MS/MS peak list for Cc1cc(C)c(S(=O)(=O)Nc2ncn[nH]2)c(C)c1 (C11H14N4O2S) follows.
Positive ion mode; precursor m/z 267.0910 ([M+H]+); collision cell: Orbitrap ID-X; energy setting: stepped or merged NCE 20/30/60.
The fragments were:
267.0911 (rel. int. 63)
203.1294 (rel. int. 6)
201.1136 (rel. int. 5)
200.1058 (rel. int. 7)
183.0476 (rel. int. 7)
147.0917 (rel. int. 20)
146.9972 (rel. int. 16)
137.0961 (rel. int. 46)
121.1011 (rel. int. 6)
120.0933 (rel. int. 9)
119.0855 (rel. int. 100)
117.0696 (rel. int. 14)
105.0696 (rel. int. 15)
104.0617 (rel. int. 9)
103.0539 (rel. int. 9)
97.0508 (rel. int. 4)
93.0696 (rel. int. 5)
91.0539 (rel. int. 57)
84.0429 (rel. int. 7)
79.0539 (rel. int. 7)
